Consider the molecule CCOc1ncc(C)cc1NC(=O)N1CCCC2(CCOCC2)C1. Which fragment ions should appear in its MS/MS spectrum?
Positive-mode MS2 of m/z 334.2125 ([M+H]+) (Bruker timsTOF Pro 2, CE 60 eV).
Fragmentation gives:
67.0547 (5)  68.0497 (3)  77.0389 (6)  78.0341 (17)  79.0544 (6)  80.0497 (3)  81.0702 (3)  91.0547 (7)  93.0706 (7)  95.0609 (36)  96.0814 (3)  105.0455 (27)  110.0969 (7)  123.0565 (17)  133.0405 (50)  151.0510 (100)  156.1391 (4)
Ion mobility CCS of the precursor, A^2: 184.5
